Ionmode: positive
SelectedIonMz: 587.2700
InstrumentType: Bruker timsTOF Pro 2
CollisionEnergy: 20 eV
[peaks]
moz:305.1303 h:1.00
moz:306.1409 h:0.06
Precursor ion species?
[2M+Na]+
Best-fit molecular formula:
C14H22N2O2S
